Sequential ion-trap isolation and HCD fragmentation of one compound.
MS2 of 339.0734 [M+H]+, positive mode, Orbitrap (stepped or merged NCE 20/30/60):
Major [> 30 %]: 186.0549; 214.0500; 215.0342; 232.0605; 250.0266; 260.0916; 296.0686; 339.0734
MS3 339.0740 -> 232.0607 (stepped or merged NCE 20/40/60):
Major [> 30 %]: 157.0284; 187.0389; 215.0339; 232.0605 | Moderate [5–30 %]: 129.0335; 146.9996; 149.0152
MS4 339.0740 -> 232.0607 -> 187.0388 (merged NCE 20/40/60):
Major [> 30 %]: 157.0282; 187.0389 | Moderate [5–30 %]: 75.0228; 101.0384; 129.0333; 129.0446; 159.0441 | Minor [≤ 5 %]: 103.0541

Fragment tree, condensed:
C15H16ClN2O5+ -(C3H6ClNO)-> C12H10NO4+ -(CH3NO)-> C11H7O3+
- Best-fit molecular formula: C15H15ClN2O5
- Structure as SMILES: CCOC(=O)C1=C(C)NC(=O)NC1c1cc2c(cc1Cl)OCO2
